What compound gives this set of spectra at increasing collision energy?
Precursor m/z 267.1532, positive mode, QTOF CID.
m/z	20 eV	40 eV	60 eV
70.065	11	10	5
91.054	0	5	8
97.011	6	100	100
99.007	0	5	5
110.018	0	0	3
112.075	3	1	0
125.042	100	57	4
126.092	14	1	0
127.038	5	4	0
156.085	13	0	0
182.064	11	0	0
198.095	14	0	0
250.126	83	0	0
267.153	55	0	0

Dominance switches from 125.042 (C7H9S+) to 97.011 (C5H5S+) across the collision energy range.
Q: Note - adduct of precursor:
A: [M+H]+
Q: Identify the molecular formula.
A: C14H22N2OS
Q: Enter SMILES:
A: CC(Cc1cccs1)N(C)C(=O)CC1(N)CCC1
Q: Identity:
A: 2-(1-aminocyclobutyl)-N-methyl-N-[1-(thiophen-2-yl)propan-2-yl]acetamide
